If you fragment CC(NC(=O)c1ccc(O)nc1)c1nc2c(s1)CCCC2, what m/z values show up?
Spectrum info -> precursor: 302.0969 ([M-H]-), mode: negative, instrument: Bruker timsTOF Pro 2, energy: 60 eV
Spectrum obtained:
91.0310 <8>
93.0224 <38>
94.0300 <100>
110.0079 <3>
119.0236 <2>
119.0307 <2>
121.0169 <4>
135.0198 <11>
138.0402 <5>
CCS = 185.1
